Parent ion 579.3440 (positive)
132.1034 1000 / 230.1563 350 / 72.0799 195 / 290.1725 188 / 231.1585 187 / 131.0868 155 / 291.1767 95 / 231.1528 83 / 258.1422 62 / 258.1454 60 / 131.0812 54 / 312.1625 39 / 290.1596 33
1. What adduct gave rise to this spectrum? [2M+H]+
2. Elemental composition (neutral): C17H23NO3
3. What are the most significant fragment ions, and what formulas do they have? 230.1563 C15H20NO+, 132.1034 C6H14NO2+, 72.0799 C4H10N+
4. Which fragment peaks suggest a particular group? 72.0799 = valine immonium
5. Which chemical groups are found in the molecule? ester, amide, methoxy, benzene ring
6. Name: methyl 2-[2-(2,3-dihydro-1H-inden-5-yl)acetamido]-3-methylbutanoate
7. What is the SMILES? c12ccc(CC(=O)NC(C(=O)OC)C(C)C)cc1CCC2
8. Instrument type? Bruker timsTOF Pro 2
9. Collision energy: 40 eV
10. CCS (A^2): 252.8
